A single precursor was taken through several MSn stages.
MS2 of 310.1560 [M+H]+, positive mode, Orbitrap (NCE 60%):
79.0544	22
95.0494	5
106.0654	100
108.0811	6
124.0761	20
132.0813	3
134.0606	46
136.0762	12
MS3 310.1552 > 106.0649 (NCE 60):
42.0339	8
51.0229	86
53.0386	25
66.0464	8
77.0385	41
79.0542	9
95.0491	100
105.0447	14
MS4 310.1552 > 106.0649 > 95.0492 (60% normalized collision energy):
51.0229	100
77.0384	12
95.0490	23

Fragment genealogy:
C18H20N3O2+ -(C11H12N2O2)-> C7H8N+
1. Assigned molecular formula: C18H19N3O2
2. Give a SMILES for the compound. c1cc(C(=O)N2Cc3ccccc3CC2C(N)=O)c(C)nc1C
